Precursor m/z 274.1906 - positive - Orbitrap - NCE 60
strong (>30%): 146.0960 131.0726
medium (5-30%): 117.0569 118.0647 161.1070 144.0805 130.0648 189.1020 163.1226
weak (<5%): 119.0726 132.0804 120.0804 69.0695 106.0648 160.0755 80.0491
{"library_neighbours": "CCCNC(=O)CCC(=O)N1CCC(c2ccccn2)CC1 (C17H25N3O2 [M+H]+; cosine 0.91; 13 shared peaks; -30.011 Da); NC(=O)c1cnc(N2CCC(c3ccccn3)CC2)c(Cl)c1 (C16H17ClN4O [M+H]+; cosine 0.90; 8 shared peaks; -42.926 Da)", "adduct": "[M+H]+", "formula": "C16H23N3O", "fragments": "146.0960 C10H12N+, 131.0726 C9H9N+, 117.0569 C8H7N+", "smiles": "O=C(NC1CCCC1)N1CCC(c2ccccn2)CC1", "name": "N-cyclopentyl-4-(pyridin-2-yl)piperidine-1-carboxamide"}
